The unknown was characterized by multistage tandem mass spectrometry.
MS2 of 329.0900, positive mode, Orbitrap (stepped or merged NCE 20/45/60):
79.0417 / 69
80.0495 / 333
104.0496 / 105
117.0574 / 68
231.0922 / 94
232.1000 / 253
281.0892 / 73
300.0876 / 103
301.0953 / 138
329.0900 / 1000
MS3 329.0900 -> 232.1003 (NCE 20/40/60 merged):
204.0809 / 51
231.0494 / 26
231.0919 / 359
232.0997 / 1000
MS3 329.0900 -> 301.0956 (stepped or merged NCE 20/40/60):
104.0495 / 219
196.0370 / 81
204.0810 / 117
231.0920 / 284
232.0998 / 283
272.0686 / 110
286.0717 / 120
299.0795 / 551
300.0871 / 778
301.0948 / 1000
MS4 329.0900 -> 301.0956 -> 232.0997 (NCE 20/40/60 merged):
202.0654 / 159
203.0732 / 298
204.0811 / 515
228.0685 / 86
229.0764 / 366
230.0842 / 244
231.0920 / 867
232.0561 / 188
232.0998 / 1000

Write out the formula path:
C18H12F3N2O+ -(C2F3O)-> C16H12N2+
C18H12F3N2O+ -(CO)-> C17H12F3N2+ -(CF3)-> C16H12N2+
{"adduct": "[M+H]+", "formula": "C18H11F3N2O", "smiles": "c1cc(C(=O)C=Cc2ccc3ccc(C(F)(F)F)cc3n2)ccn1"}
